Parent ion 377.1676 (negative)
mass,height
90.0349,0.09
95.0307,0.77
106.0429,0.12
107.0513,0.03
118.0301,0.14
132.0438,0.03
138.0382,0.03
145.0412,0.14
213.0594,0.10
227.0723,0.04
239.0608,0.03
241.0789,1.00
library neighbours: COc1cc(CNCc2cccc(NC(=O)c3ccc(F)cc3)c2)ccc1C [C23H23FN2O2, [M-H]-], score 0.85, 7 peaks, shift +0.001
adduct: [M-H]-
candidate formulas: C17H28ClF5O (0.0 ppm), C23H23FN2O2 (+1.4 ppm), C14H29ClF2N2O5 (+4.2 ppm), C15H24F2N4O5 (+9.0 ppm); 83 CHNOPSFCl formulas within 10 ppm
formula: C23H23FN2O2
groups: amide; secondary amine; benzene ring; aryl fluoride
smiles: CCOc1cccc(CNCc2cccc(NC(=O)c3ccc(F)cc3)c2)c1
instrument: Bruker timsTOF Pro 2
collision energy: 60 eV
ccs: 192.2
